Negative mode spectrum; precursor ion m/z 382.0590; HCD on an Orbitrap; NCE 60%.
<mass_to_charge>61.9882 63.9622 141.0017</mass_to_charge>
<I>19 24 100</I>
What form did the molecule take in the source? [M-H]-. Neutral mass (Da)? 383.0661. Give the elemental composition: C17H18FNO4S2. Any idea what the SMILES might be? c1cc(F)cc(CS(=O)(=O)N2CCC(S(=O)(=O)c3ccccc3)C2)c1.
